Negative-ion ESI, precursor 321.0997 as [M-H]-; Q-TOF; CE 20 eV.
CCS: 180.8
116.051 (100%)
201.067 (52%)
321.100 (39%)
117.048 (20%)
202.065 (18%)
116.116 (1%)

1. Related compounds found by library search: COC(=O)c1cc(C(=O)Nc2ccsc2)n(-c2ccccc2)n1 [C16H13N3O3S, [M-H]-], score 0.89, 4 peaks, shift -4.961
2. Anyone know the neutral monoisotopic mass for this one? 322.1066
3. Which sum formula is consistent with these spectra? C17H14N4O3
4. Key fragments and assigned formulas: 201.067 C11H9N2O2-
5. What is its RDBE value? 13
6. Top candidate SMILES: COC(=O)c1cc(C(=O)Nc2ccncc2)n(-c2ccccc2)n1
7. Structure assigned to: methyl 1-phenyl-5-[(pyridin-4-yl)carbamoyl]-1H-pyrazole-3-carboxylate
